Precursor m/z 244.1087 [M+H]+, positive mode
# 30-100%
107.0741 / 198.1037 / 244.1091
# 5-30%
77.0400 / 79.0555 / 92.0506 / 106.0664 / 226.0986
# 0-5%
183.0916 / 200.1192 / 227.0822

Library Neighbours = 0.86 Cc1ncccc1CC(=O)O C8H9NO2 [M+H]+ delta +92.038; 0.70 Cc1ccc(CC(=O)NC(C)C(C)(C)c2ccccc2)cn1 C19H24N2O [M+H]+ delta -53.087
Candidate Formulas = C7H19Cl2N5 (-1.3 ppm), C5H15ClFN7O (+1.5 ppm), C13H13N3O2 (+2.7 ppm), C8H19FNO4P (-8.8 ppm); 14 CHNOPSFCl formulas within 10 ppm
Formula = C13H13N3O2
Precursor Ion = C13H14N3O2+
Fragments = 226.0986 C13H12N3O+; 198.1037 C12H12N3+; 107.0741 C7H9N+; 106.0664 C7H8N+; 77.0400 C6H5+
Groups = carboxylic acid; pyridine
Smiles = Cc1cccc(CNc2cccc(C(=O)O)n2)n1
Name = 6-{[(6-methylpyridin-2-yl)methyl]amino}pyridine-2-carboxylic acid
Instrument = Bruker timsTOF Pro 2
Collision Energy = stepped 20/40/60 eV
Ccs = 148.3
